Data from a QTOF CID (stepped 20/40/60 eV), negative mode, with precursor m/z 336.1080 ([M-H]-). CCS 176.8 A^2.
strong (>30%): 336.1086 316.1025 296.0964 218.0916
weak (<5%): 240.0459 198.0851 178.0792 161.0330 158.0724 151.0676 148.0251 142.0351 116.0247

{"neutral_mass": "337.1150", "precursor_ion": "C15H13F3N5O-", "fragments": "316.1025 C15H12F2N5O-; 296.0964 C15H11FN5O-; 218.0916 C9H11F3N3-", "neutral_losses": "FH (hydrogen fluoride) to 316.1025", "formula": "C15H14F3N5O", "rdbe": "10", "groups": "amide, nitrile, piperidine, imidazole, trifluoromethyl", "smiles": "N#Cc1cc(C(=O)N2CCCC(c3ncc(C(F)(F)F)[nH]3)C2)c[nH]1", "name": "4-{3-[5-(trifluoromethyl)-1H-imidazol-2-yl]piperidine-1-carbonyl}-1H-pyrrole-2-carbonitrile"}
